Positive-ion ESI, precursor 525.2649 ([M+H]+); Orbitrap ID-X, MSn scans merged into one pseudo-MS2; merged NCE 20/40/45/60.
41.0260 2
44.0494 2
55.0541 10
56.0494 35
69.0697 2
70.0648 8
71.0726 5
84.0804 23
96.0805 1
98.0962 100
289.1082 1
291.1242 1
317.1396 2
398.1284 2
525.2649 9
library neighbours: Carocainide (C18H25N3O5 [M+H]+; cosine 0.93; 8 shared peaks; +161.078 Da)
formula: C27H36N6O3S
diagnostic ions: 70.0648 = pyrrolinium (proline/pyrrolidine immonium)
class: Benzenesulfonamides
smiles: c1cc(Nc2ncc(C)c(Nc3cccc(S(=O)(=O)NC(C)(C)C)c3)n2)ccc1OCCN1CCCC1
name: Fedratinib
